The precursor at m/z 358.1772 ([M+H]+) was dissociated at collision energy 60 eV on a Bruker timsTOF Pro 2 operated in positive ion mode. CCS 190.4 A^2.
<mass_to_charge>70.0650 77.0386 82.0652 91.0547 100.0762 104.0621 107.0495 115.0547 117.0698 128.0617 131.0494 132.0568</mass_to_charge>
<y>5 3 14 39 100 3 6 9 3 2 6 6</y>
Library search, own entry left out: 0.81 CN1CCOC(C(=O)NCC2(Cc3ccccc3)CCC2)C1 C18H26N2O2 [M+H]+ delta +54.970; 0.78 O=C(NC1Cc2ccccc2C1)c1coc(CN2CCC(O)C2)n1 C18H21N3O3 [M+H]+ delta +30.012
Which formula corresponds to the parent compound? C19H23N3O4
For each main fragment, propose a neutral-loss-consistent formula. 115.0547 C9H7+; 107.0495 C7H7O+; 100.0762 C5H10NO+; 91.0547 C7H7+; 82.0652 C5H8N+
Substructure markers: 77.0386 = phenyl, 70.0650 = pyrrolinium (proline/pyrrolidine immonium)
Structure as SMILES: COc1ccccc1C1(NC(=O)c2coc(CN3CCC(O)C3)n2)CC1
